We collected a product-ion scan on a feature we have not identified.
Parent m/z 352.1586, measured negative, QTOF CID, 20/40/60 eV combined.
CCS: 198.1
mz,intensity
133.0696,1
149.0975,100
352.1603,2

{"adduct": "[M-H]-", "neutral_mass": "353.1661", "precursor_ion": "C18H26NO4S-", "fragments": "149.0975 C10H13O-", "formula": "C18H27NO4S", "rdbe": "6", "groups": "amide, sulfone, benzene ring", "smiles": "CC(C)(C)c1ccc(OCCNC(=O)CC2CCS(=O)(=O)C2)cc1"}
